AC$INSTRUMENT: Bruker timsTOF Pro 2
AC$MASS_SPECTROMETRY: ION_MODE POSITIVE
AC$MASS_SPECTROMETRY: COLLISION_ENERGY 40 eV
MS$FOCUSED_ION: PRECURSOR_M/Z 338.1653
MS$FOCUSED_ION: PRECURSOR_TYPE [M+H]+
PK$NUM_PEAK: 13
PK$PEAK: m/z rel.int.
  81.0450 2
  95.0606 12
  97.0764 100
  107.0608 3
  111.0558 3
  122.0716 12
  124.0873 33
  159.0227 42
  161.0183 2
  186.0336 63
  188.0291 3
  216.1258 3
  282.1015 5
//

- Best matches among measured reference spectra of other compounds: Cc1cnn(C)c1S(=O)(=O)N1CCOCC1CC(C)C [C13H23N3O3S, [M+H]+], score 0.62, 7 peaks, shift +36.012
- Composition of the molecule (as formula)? C15H23N5O2S
- Peak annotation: 282.1015 C11H16N5O2S+; 124.0873 C6H10N3+; 122.0716 C6H8N3+; 97.0764 C5H9N2+; 95.0606 C5H7N2+
- Write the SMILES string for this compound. Cc1cc(C)nc(NS(=O)(=O)c2c(C)nn(C(C)(C)C)c2C)n1
